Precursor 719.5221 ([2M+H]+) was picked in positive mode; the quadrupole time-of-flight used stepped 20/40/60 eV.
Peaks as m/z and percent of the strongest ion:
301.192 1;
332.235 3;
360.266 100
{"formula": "C21H33N3O2", "precursor_ion": "C42H67N6O4+", "fragments": "360.266 C21H34N3O2+", "smiles": "CCN(C)C1CCN(C(=O)Cc2ccc(NC(=O)CC(C)(C)C)cc2)C1"}
